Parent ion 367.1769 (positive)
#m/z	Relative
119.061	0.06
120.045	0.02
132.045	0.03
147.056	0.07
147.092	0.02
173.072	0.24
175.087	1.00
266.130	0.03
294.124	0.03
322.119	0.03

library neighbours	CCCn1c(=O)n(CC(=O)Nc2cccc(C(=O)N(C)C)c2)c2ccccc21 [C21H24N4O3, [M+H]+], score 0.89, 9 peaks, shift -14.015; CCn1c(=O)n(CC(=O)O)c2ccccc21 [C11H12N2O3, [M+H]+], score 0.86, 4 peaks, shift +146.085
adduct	[M+H]+
formula	C20H22N4O3
smiles	CCNC(=O)c1cccc(NC(=O)Cn2c(=O)n(CC)c3ccccc32)c1
instrument	Bruker timsTOF Pro 2
collision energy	40 eV
ccs	182.5
